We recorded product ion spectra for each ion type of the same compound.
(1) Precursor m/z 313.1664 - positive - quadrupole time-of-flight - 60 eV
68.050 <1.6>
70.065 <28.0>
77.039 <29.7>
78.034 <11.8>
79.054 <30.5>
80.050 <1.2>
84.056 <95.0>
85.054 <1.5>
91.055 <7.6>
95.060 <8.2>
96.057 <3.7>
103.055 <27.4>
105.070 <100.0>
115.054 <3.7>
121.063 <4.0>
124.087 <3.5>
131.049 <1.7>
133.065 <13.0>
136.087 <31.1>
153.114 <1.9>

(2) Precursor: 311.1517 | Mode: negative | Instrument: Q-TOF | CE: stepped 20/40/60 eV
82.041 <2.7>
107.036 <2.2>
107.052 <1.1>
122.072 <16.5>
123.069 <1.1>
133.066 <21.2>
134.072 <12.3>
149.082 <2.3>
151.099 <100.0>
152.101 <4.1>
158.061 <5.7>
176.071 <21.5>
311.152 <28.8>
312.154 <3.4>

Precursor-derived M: 312.1591 from 313.1664 as [M+H]+; 312.1590 from 311.1517 as [M-H]-.
FORMULA: C17H20N4O2
FRAGMENTS: from the [M+H]+ precursor, 136.087 C7H10N3+; 105.070 C8H9+; 84.056 C3H6N3+; 79.054 C6H7+; 77.039 C6H5+
SMILES: Cc1nc(C2CCCN2C(=O)C2COc3ccccc3C2)n[nH]1
